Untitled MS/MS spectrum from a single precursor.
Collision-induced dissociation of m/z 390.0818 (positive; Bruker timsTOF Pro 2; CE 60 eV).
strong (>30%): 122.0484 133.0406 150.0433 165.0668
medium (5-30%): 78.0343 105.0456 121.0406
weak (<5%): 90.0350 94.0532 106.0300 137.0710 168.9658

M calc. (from [M+H]+): 390.0818 - 1.0073 = 389.0745 Da
Allowing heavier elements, C18H20BrN3O2 fits at +1.6 ppm (RDBE 10).
MS2 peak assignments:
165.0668 C8H9N2O2+, loss of C10H12BrN
150.0433 C7H6N2O2+, loss of C11H15BrN
133.0406 C7H5N2O+, loss of C11H16BrNO
122.0484 C6H6N2O+, loss of C12H15BrNO
121.0406 C6H5N2O+, loss of C12H16BrNO
105.0456 C6H5N2+, loss of C12H16BrNO2
78.0343 C5H4N+, loss of C13H17BrN2O2
Substructure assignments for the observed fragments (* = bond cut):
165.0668 *C(=O)Nc1ccc(OC)nc1C
133.0406 *C(=O)Nc1ccc(*)nc1C
105.0456 *Nc1ccc(*)nc1C
This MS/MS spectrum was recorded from COc1ccc(NC(=O)N2CC(Cc3ccccc3Br)C2)c(C)n1, which has the formula C18H20BrN3O2.
